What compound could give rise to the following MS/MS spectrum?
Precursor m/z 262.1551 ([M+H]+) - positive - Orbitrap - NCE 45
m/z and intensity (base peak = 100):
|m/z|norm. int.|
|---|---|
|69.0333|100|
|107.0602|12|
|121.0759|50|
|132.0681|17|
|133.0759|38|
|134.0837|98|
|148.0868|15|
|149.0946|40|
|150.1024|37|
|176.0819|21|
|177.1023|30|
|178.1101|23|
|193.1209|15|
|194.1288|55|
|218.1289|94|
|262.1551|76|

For [M+H]+ the neutral molecule weighs 262.1551 - 1.0073 = 261.1478.
A 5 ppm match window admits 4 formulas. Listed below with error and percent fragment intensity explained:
C14H19N3O2 +0.4 ppm, 100%
C9H20ClN7 +3.6 ppm, 37%
C11H20FN3O3 -4.0 ppm, 15%
No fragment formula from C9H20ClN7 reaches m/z 69.0333, yet C14H19N3O2 explains it as C4H5O+.
Fragment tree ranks C14H19N3O2 first (+0.4 ppm, RDBE 7).
So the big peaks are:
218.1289 C12H16N3O+, loss of C2H4O
194.1288 C10H16N3O+, loss of C4H4O
134.0837 C8H10N2+, loss of C6H10NO2
121.0759 C7H9N2+, loss of C7H11NO2
69.0333 C4H5O+, loss of C10H15N3O
The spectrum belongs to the C14H19N3O2 compound O=C(NCc1ccnc(N2CCOCC2)c1)C1CC1.
